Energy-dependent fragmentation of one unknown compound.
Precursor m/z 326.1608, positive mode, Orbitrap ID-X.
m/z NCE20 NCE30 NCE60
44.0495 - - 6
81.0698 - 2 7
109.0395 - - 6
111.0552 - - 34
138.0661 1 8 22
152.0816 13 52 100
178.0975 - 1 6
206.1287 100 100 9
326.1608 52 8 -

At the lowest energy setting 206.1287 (C11H16N3O+) is the base peak; at the highest, 152.0816 (C7H10N3O+) is.
1. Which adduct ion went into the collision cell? [M+H]+
2. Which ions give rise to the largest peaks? 206.1287 C11H16N3O+, 152.0816 C7H10N3O+, 138.0661 C6H8N3O+, 111.0552 C5H7N2O+
3. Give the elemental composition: C17H19N5O2
4. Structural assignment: COc1cc(N2CCCC(COc3cc(C#N)ccn3)C2)ncn1
5. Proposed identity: 2-{[1-(6-methoxypyrimidin-4-yl)piperidin-3-yl]methoxy}pyridine-4-carbonitrile
